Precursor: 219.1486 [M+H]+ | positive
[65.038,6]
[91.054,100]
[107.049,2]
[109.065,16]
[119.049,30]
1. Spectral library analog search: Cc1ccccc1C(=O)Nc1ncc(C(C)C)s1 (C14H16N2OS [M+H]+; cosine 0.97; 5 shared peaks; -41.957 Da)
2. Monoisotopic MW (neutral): 218.1419
3. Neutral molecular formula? C13H18N2O
4. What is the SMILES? C1CN(C(=O)c2ccccc2C)CCC1N
5. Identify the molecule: 1-(2-METHYLBENZOYL)PIPERIDIN-4-AMINE
6. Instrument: Orbitrap ID-X
7. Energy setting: 60% (normalized)
